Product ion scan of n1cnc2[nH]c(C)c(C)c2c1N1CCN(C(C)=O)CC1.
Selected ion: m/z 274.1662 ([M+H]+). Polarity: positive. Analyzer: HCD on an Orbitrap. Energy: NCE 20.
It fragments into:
strong (>30%): 274.166 [C14H20N5O+]
medium (5-30%): 189.113 [C10H13N4+] 232.156 [C12H18N5+]
